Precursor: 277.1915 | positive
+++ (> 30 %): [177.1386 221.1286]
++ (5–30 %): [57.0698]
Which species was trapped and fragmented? [M+H]+. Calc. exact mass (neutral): 276.1838. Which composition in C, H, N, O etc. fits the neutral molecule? C16H24N2O2. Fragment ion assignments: 221.1286 C12H17N2O2+; 177.1386 C11H17N2+; 57.0698 C4H9+. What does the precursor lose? C4H8 (butene) to 221.1286, C5H8O2 (a Boc group, as isobutene + CO2) to 177.1386. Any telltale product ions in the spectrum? 57.0698 = butyl cation. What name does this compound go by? 1-BOC-3-BENZYLPIPERAZINE. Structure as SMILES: CC(C)(C)OC(=O)N1CCNC(Cc2ccccc2)C1. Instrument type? Orbitrap ID-X. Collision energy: NCE 15.
